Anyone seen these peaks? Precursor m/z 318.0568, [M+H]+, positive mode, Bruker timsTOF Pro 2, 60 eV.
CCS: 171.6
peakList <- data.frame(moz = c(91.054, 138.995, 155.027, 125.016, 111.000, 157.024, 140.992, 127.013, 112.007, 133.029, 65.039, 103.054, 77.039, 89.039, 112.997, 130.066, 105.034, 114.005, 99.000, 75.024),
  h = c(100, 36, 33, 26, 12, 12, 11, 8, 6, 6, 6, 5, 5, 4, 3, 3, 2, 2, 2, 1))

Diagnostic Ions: 125.016 = chlorobenzyl, 91.054 = benzyl/tropylium, 77.039 = phenyl
Formula: C13H16ClNO4S
Name: methyl 2-(3-chlorophenyl)-2-(1,1-dioxo-1lambda6-thiomorpholin-4-yl)acetate
Smiles: COC(=O)C(c1cccc(Cl)c1)N1CCS(=O)(=O)CC1
